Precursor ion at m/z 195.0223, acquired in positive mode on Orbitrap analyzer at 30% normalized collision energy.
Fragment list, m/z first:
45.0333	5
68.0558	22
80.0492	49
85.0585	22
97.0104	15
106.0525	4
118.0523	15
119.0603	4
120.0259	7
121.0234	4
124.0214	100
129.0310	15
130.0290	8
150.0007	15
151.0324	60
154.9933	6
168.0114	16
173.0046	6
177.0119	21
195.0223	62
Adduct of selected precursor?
[M+H]+
Determine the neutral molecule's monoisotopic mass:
194.0150
Looking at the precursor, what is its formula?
C8H7N2O2S+
Annotate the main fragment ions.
177.0119 C8H5N2OS+; 151.0324 C7H7N2S+
What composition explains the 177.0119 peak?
C8H5N2OS+
What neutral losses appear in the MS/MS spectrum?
H2O (water) to 177.0119, CO2 (carbon dioxide) to 151.0324
Which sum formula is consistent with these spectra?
C8H6N2O2S
Calculate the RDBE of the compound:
7
Groups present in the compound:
carboxylic acid; thiophene; pyrazole
Report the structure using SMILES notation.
OC(=O)c1ccc(-c2cn[nH]c2)s1
